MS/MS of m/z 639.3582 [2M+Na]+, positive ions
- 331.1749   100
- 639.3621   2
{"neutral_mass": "308.1848", "formula": "C15H24N4O3", "instrument": "Bruker timsTOF Pro 2", "collision_energy": "20 eV", "ccs": "265.7"}
